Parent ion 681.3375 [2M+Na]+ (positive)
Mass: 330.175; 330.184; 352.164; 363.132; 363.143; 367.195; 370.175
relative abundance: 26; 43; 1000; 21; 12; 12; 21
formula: C18H23N3O3
fragments: 352.164 C18H23N3NaO3+
rdbe: 9
instrument: Bruker timsTOF Pro 2
collision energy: 20 eV
ccs: 256.7
